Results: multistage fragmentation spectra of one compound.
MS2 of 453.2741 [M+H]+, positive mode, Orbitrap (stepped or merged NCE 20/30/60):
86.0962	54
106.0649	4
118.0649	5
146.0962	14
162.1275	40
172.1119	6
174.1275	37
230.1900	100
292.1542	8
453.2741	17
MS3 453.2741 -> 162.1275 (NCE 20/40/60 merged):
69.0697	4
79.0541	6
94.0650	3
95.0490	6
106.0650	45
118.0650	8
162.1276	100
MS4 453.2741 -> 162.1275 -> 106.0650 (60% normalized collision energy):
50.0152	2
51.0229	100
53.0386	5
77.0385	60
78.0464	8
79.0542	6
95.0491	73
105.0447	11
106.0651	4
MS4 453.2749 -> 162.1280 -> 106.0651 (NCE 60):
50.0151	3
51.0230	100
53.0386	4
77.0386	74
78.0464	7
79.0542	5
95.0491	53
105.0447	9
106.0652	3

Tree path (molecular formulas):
C27H37N2O4+ -(C16H21NO4)-> C11H16N+ -(C4H8)-> C7H8N+
C27H37N2O4+ -(C16H21NO4)-> C11H16N+ -(C4H8)-> C7H8N+
FORMULA: C27H36N2O4
NP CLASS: Terpenoids / Diterpenoids / Abietane diterpenoids
SMILES: CCOc1cc(CC(=O)NC(CC(C)C)c2ccccc2N2CCCCC2)ccc1C(=O)O
NAME: Repaglinide
